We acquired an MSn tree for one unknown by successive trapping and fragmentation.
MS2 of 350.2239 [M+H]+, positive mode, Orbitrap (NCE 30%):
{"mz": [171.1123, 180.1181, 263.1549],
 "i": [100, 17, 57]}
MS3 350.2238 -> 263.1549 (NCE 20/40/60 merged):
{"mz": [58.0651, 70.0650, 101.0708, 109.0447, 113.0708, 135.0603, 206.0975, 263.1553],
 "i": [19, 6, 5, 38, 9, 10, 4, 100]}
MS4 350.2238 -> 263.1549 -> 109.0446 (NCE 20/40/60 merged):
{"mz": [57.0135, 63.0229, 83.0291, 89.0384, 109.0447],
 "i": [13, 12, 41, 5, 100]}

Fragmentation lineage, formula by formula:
C19H29FN3O2+ -(C4H9NO)-> C15H20FN2O+ -(C8H14N2O)-> C7H6F+
Question: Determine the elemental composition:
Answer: C19H28FN3O2
Question: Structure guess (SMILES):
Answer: CC(CN1CCOCC1)NC(=O)N1CCCC1Cc1ccc(F)cc1
